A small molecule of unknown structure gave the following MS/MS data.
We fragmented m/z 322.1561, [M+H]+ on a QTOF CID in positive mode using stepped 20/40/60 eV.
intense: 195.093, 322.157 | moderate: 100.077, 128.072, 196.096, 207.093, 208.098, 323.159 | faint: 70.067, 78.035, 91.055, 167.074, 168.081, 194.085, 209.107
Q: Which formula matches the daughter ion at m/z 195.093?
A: C13H11N2+
Q: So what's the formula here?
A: C19H19N3O2
Q: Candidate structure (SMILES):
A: O=C(O)C1CCCN1Cc1c(-c2ccccc2)nc2ccccn12
